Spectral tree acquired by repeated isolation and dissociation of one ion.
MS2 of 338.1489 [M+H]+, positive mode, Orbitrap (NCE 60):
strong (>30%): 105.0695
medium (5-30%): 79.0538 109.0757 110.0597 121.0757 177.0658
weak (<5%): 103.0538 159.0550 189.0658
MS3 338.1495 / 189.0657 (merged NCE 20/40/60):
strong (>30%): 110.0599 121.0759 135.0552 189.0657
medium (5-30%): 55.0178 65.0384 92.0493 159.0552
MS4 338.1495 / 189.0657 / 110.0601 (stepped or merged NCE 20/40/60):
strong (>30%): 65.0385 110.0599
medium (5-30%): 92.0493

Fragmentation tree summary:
C19H20N3O3+, minus C9H11NO gives C10H9N2O2+
1. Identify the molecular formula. C19H19N3O3
2. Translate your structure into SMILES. Cc1ccc(CNC(=O)COc2cc(=O)n3cccc(C)c3n2)cc1
